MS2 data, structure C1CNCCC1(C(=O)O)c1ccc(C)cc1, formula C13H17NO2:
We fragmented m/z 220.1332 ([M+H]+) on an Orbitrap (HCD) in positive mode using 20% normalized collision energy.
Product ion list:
strong, > 30 % at m/z 174.128 [C12H16N+] / 220.133 [C13H18NO2+].
medium, 5–30 % at m/z 56.049 [C3H6N+] / 145.101 [C11H13+].
weak, ≤ 5 % at m/z 42.034 [C2H4N+] / 202.123 [C13H16NO+].
